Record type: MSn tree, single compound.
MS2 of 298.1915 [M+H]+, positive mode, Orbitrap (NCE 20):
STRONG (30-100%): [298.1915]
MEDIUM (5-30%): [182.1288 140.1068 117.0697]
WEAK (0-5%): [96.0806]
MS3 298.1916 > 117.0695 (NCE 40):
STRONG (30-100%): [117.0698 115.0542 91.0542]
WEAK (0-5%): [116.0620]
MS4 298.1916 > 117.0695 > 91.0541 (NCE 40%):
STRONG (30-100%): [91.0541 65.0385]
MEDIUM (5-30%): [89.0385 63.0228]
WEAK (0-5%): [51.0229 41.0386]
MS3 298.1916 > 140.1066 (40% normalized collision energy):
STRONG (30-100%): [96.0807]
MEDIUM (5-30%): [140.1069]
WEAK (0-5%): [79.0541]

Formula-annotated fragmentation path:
C18H24N3O+ -(C9H15N3O)-> C9H9+ -(C2H2)-> C7H7+
{"formula": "C18H23N3O", "smiles": "C1CCC(CCc2nc(C3CCc4ccccc43)no2)CN1"}
